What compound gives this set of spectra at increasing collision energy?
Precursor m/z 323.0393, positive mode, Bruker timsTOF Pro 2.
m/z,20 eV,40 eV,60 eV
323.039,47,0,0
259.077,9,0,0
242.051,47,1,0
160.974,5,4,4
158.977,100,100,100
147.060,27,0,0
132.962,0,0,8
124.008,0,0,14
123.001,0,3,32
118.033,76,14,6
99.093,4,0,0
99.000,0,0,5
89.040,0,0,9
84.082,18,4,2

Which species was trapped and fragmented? [M+H]+. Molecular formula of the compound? C12H16Cl2N2O2S. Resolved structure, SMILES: NCC1CCCN1S(=O)(=O)Cc1ccc(Cl)c(Cl)c1.
